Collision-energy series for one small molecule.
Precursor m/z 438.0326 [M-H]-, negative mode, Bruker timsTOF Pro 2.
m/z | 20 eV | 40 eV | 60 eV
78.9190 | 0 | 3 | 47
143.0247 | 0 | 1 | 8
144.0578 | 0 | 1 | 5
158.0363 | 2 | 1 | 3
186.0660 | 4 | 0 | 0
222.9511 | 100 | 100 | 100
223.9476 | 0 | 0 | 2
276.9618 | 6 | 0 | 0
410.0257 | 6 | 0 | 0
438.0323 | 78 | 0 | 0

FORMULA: C18H14BrN7O2
SMILES: C(=O)(CCn1cnc2ccc(Br)cc2c1=O)Nc1cccc(-n2cnnn2)c1
